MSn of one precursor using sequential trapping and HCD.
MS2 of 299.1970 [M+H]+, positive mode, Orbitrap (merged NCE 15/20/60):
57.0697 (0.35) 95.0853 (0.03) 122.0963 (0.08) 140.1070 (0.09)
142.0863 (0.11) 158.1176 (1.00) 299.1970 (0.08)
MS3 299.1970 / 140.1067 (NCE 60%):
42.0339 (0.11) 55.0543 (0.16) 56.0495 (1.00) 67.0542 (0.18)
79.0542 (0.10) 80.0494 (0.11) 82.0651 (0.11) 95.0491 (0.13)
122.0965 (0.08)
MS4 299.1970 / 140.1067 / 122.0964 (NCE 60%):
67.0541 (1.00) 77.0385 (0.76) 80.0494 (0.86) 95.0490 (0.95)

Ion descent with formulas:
C15H27N2O4+, minus C7H13NO3 gives C8H14NO+, minus H2O gives C8H12N+
Formula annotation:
C15H26N2O4
Elucidated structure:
CC(C)(C)C(=O)NCC(=O)N1CCC(CCC(=O)O)CC1
